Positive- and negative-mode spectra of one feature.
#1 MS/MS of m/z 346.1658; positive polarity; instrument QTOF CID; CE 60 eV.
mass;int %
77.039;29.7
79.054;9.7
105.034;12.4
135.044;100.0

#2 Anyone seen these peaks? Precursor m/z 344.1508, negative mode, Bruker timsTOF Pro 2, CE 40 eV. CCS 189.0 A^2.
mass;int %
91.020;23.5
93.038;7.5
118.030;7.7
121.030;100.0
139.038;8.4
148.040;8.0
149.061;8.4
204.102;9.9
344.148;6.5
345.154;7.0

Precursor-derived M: 345.1585 from 346.1658 as [M+H]+, 345.1581 from 344.1508 as [M-H]-.
Question: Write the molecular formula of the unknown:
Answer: C19H23NO5
Question: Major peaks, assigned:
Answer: from the [M+H]+ precursor, 135.044 C8H7O2+; 105.034 C7H5O+; 79.054 C6H7+; 77.039 C6H5+
Question: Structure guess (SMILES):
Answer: O=C(O)C1CCC(C(=O)N(Cc2ccc3c(c2)OCO3)CC2CC2)C1
